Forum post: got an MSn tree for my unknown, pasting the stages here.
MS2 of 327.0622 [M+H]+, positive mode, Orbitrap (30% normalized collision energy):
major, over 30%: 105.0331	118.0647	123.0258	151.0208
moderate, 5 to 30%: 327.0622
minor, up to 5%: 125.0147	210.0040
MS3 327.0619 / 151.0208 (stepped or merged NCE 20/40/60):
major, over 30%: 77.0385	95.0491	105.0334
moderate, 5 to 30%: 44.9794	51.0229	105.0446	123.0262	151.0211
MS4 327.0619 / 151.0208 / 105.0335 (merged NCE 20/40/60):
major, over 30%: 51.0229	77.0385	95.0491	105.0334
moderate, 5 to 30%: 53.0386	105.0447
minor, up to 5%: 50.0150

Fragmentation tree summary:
C17H15N2OS2+, minus C9H8N2S gives C8H7OS+, minus CH2S gives C7H5O+
Formula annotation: C17H14N2OS2
Best-matching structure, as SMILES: Cc1ccccc1-c1nsc(SCC(=O)c2ccccc2)n1
